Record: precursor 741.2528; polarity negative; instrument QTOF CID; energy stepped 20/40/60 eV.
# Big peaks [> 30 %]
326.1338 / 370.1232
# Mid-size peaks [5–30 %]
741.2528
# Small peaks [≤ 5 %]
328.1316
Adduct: [2M-H]-
Neutral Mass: 371.1304
Formula: C19H21N3O3S
Fragments: 370.1232 C19H20N3O3S-, 326.1338 C18H20N3OS-
Smiles: c1ccc(CNC(=O)C2CC3CCC(C2)S3)cc1-n1ccc(C(=O)O)n1
